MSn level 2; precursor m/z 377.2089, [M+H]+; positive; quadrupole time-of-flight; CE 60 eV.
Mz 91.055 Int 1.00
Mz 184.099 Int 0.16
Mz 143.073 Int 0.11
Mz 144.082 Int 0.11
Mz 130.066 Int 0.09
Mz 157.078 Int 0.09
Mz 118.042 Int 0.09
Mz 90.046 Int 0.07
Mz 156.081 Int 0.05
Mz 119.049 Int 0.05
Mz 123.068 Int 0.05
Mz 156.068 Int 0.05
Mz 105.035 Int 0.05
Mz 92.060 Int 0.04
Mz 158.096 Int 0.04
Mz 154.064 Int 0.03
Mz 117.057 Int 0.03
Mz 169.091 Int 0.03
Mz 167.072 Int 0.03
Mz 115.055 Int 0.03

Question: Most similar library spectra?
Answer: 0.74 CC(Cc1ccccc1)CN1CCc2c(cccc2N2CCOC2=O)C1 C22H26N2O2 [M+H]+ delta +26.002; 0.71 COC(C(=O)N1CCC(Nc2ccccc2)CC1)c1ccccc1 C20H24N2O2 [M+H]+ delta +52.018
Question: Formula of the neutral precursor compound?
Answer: C21H24N6O
Question: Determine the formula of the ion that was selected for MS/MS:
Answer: C21H25N6O+
Question: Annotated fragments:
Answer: 144.082 C10H10N+; 143.073 C10H9N+; 91.055 C7H7+
Question: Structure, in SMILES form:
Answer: c1ccnn1Cc1ccc(C(=O)N2CCc3nnn(C4CC(C)C4)c3C2)cc1
